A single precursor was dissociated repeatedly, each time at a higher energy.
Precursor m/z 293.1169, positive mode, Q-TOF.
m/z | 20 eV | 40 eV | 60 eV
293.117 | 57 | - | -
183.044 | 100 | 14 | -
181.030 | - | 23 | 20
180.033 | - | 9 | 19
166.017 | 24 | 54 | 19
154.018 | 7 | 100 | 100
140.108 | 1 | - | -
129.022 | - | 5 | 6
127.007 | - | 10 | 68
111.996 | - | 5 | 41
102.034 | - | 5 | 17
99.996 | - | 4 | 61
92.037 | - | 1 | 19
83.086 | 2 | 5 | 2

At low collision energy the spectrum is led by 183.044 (C7H8ClN4+); at high energy, 154.018 (C6H5ClN3+) takes over.
1. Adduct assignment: [M+H]+
2. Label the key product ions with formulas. 183.044 C7H8ClN4+; 166.017 C7H5ClN3+; 154.018 C6H5ClN3+
3. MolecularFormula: C14H17ClN4O
4. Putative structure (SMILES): C(C)(CC(=C)C)C(=O)NCc1nnc2c(Cl)cccn12
